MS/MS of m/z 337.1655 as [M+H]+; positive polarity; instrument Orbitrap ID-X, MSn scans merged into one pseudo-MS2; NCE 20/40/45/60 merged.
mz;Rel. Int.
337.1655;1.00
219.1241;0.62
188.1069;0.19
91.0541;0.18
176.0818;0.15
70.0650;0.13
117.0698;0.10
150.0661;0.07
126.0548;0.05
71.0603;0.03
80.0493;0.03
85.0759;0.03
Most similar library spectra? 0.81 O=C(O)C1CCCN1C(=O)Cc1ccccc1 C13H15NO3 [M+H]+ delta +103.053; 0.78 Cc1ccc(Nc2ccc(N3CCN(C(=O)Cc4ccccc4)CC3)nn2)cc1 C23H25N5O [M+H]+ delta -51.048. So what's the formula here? C19H20N4O2. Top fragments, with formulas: 219.1241 C11H15N4O+; 188.1069 C12H14NO+; 176.0818 C9H10N3O+; 150.0661 C7H8N3O+; 91.0541 C7H7+; 80.0493 C5H6N+; 70.0650 C4H8N+. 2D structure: Cc1ccc2oc(N3CCN(C(=O)Cc4ccccc4)CC3)nc2n1.
